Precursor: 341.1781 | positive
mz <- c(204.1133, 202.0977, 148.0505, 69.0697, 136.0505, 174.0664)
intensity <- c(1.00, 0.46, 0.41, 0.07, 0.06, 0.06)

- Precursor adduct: [M+H]+
- What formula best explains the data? C16H22F2N4O2
- how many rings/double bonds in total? 7
- Please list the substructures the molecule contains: urea; pyridine; piperidine
- Molecular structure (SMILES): O=C(Nc1ccc(N2CCCCC2)nc1)N1CCOCC(F)(F)C1
- Instrument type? Orbitrap ID-X
- Collision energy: NCE 60
